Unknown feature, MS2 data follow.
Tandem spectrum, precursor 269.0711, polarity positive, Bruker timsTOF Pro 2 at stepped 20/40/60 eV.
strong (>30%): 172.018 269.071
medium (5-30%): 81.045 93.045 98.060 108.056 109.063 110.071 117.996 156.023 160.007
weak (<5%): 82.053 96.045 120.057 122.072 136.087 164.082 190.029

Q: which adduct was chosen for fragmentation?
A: [M+H]+
Q: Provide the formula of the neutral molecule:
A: C10H12N4O3S
Q: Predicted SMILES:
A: Cc1ccnc(NS(=O)(=O)c2c(C)noc2C)n1
